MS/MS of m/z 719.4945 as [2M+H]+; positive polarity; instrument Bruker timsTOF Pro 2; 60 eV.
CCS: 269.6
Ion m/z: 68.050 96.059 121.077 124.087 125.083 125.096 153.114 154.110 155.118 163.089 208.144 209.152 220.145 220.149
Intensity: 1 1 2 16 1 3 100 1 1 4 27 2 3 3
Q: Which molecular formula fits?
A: C18H29N7O
Q: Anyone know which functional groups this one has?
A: lactam, secondary amine, pyrazole
Q: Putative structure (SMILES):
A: c1c(C2C(CNCc3c(C)nnn3CC)CCC(=O)N2CC)cnn1C
